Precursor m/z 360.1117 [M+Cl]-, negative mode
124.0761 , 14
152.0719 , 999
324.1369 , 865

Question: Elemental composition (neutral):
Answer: C18H19N3O3
Question: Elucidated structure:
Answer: N#Cc1cccc(NC(=O)CCN2C(=O)C3CCCCC3C2=O)c1
Question: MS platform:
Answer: Bruker timsTOF Pro 2
Question: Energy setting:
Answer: stepped 20/40/60 eV
Question: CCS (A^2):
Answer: 184.4
